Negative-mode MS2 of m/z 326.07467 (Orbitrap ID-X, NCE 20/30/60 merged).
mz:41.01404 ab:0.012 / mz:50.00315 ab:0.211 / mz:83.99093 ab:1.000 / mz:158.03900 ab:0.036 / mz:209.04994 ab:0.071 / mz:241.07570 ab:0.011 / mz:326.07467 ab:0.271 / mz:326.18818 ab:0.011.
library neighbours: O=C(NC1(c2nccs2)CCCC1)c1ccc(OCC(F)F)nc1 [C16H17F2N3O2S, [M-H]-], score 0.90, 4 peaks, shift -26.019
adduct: [M-H]-
formula: C12H17N5O2S2
fragments: 209.04994 C8H9N4OS-, 158.03900 C5H8N3OS-, 83.99093 C3H2NS-
rdbe: 7
groups: amide, methoxy
smiles: COCCc1nsc(NC(C)CNC(=O)c2ccsn2)n1
